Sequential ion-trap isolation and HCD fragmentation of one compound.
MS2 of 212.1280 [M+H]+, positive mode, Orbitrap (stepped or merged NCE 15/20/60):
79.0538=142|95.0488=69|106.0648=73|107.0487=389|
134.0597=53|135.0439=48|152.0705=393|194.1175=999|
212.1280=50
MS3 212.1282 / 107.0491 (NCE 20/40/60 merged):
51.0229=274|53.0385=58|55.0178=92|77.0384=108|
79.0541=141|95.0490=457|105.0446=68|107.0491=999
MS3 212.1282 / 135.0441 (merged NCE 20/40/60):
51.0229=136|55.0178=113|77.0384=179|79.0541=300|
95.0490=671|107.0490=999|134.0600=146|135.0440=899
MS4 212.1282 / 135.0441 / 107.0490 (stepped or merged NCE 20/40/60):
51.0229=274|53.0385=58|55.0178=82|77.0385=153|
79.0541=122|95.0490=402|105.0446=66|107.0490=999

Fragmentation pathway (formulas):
C11H18NO3+, minus C4H11NO2 gives C7H7O+
C11H18NO3+, minus C3H11NO gives C8H7O2+, minus CO gives C7H7O+
FORMULA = C11H17NO3
CLASS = Phenols / Benzenediols
SMILES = CC(C)NCC(O)c1ccc(O)c(O)c1
NAME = Isoproterenol
